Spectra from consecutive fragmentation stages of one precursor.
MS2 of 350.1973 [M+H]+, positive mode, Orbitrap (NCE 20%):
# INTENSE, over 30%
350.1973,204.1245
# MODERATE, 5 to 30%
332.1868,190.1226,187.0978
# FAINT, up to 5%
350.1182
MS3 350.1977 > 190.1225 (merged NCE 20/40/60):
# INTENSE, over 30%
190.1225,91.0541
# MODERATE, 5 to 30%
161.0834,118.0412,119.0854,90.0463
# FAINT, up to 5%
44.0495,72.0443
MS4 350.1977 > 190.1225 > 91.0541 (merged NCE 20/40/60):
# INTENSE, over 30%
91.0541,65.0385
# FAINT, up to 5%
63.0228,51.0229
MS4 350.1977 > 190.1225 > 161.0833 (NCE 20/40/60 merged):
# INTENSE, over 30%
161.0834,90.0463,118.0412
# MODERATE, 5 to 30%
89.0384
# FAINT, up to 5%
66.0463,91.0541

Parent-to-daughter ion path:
C20H24N5O+ -(C8H8N4)-> C12H16NO+ -(C5H9NO)-> C7H7+
C20H24N5O+ -(C8H8N4)-> C12H16NO+ -(C2H5)-> C10H11NO+
Q: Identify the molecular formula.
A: C20H23N5O
Q: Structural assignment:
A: CCC(C(=O)NCCNc1ccc(-n2cccc2)nn1)c1ccccc1
